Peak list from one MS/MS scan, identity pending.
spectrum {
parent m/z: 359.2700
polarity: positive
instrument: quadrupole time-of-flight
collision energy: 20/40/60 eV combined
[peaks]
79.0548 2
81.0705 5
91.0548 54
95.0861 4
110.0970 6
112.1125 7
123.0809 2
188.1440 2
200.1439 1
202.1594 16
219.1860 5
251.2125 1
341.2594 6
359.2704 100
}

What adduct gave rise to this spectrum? [M+H]+. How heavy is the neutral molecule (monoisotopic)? 358.2620. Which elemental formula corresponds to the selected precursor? C22H35N2O2+. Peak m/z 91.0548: C7H7+. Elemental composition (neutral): C22H34N2O2. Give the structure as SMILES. O=C(CC1CCCCC1O)NCC1CCCCN(Cc2ccccc2)C1.
